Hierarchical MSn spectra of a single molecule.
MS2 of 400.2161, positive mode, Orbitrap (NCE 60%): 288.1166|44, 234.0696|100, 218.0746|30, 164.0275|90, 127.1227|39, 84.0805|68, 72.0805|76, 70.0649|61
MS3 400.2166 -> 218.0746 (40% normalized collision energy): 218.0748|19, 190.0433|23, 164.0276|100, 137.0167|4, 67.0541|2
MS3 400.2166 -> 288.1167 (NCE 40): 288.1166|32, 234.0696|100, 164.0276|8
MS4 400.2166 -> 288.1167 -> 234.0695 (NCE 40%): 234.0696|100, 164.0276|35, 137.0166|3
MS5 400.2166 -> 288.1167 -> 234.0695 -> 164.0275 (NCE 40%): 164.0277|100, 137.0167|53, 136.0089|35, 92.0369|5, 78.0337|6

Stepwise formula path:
C21H30N5OS+ -(C10H18N2O)-> C11H12N3S+
C21H30N5OS+ -(C6H12N2)-> C15H18N3OS+ -(C4H6)-> C11H12N3OS+ -(C4H6O)-> C7H6N3S+
Adduct	[M+H]+
Formula	C21H29N5OS
Smiles	CCN1CCN(CC#CCOC2CCN(c3nc4cnccc4s3)CC2)CC1
